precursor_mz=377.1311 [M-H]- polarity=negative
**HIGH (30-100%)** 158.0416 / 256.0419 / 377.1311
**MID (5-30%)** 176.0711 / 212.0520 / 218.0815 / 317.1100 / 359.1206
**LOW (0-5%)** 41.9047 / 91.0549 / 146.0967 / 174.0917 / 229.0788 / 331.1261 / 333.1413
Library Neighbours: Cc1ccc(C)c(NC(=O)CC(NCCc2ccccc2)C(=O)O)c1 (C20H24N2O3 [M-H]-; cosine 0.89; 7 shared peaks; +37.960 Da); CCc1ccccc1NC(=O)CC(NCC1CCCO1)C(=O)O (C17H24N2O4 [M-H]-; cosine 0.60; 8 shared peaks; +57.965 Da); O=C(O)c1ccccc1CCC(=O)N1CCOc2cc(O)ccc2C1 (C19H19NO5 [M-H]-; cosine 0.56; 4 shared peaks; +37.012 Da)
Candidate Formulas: C19H20F2N2O4 (-1.9 ppm), C11H22ClF3N6O3 (-2.7 ppm), C21H24ClFO3 (-3.8 ppm); 61 CHNOPSFCl formulas within 5 ppm
Formula: C19H20F2N2O4
Smiles: C(Cc1ccccc1)NC(CC(=O)Nc1ccc(OC(F)F)cc1)C(=O)O
Instrument: Orbitrap ID-X
Collision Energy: NCE 20
